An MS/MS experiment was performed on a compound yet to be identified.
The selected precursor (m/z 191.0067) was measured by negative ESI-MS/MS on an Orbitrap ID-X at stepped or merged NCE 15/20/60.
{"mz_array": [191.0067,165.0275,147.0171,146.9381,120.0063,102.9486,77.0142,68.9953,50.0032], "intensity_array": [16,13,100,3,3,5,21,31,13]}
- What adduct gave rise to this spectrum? [M-H]-
- neutral_monoisotopic_mass: 192.0147
- Which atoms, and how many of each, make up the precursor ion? C6H2F3N2O2-
- Peak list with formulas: 147.0171 C5H2F3N2-, 77.0142 C4HN2-, 68.9953 CF3-
- Composition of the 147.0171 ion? C5H2F3N2-
- What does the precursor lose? CO2 (carbon dioxide) to 147.0171
- Best-fit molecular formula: C6H3F3N2O2
- What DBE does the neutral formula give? 5
- Functional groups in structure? carboxylic acid, pyrimidine, trifluoromethyl
- Connectivity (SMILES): O=C(O)c1nccc(C(F)(F)F)n1
